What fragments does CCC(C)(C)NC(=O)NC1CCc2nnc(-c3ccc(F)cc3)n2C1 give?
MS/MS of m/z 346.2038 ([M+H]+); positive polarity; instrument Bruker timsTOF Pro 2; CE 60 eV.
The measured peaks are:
|m/e|Int.|Annotation|
|---:|---:|---:|
|122.041|81||
|164.063|15|C8H7FN3+|
|176.064|17|C9H7FN3+|
|177.071|92||
|190.078|38|C10H9FN3+|
|214.078|18|C12H9FN3+|
|216.094|100|C12H11FN3+|
|259.100|79|C13H12FN4O+|
